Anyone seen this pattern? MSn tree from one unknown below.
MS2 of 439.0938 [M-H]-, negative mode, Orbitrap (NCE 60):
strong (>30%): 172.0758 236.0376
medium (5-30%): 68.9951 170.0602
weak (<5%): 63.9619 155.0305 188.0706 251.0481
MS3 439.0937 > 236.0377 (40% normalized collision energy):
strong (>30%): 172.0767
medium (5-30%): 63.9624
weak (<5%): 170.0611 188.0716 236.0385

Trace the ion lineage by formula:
C20H18F3N2O4S- -(C9H8F3NO)-> C11H10NO3S-
FORMULA: C20H19F3N2O4S
SMILES: O=C1CCc2cc(S(=O)(=O)NCC(O)(c3ccccc3)C(F)(F)F)cc3c2N1CC3
